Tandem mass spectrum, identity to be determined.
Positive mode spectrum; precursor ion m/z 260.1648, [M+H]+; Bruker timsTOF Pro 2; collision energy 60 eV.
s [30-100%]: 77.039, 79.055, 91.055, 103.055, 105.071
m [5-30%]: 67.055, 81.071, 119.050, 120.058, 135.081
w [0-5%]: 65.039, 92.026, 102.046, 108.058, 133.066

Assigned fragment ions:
105.071 C8H9+, 103.055 C8H7+, 91.055 C7H7+, 79.055 C6H7+, 77.039 C6H5+
Give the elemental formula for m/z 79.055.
C6H7+
Signature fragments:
91.055 = benzyl/tropylium, 77.039 = phenyl
What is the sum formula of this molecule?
C16H21NO2
Count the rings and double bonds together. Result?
7
Annotated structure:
c1cc(CCNC(=O)CC2C=CCC2)cc(OC)c1
